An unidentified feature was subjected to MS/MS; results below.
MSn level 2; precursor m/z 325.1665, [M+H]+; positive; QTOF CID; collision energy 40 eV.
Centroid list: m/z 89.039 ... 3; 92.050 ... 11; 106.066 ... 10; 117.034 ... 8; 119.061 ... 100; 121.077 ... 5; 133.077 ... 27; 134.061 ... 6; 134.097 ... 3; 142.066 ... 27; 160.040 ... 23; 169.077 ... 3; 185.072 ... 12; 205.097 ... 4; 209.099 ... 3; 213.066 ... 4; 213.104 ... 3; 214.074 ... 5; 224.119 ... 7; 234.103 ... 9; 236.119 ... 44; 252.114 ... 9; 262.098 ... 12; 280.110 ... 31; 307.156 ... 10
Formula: C18H20N4O2
Smiles: c1cnc(C2CC2)nc1C(=O)Nc1cc(C(=O)NCC)ccc1C
